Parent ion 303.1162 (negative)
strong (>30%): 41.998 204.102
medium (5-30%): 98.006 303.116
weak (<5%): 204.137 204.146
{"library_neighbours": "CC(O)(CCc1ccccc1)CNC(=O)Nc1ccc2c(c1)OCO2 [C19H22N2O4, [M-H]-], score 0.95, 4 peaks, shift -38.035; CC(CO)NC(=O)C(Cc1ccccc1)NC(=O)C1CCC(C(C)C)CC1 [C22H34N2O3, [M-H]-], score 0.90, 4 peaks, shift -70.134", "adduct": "[M-H]-", "candidate_formulas": "C9H17FN8OS (+1.5 ppm), C16H20N2O2S (-3.5 ppm), C10H19F3N2O5 (-3.7 ppm), C16H17FN2O3 (+3.8 ppm); 21 CHNOPSFCl formulas within 5 ppm", "formula": "C16H20N2O2S", "diagnostic_ions": "41.998 = cyanate", "rdbe": "8", "smiles": "CC(O)(CCc1ccccc1)CNC(=O)Nc1cccs1", "instrument": "Orbitrap ID-X", "collision_energy": "NCE 15/20/60 merged"}
